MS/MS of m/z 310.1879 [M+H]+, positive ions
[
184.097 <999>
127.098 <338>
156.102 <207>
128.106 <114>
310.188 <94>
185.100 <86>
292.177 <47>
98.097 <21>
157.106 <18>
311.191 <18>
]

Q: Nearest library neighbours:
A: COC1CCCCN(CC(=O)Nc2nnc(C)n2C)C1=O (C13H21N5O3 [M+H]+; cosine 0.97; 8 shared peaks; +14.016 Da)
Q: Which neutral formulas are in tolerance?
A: C14H23N5O3 (+1.7 ppm), C11H24FN5O4 (-2.0 ppm), C12H28N3O4P (-3.6 ppm), C13H27NO7 (+6.1 ppm), C9H21F2N9O (-10.0 ppm); 14 CHNOPSFCl formulas within 10 ppm
Q: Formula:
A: C14H23N5O3
Q: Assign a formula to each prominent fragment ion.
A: 292.177 C14H22N5O2+; 184.097 C9H14NO3+; 156.102 C8H14NO2+; 128.106 C7H14NO+; 127.098 C5H11N4+
Q: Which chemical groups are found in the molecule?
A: amide; lactam; methoxy
Q: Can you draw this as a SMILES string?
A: CCn1nc(C)nc1NC(=O)CN1CCCCC(OC)C1=O
Q: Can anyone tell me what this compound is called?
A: N-(1-ethyl-3-methyl-1H-1,2,4-triazol-5-yl)-2-(3-methoxy-2-oxoazepan-1-yl)acetamide
Q: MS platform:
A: Bruker timsTOF Pro 2
Q: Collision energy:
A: 20 eV
Q: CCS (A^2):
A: 172.3
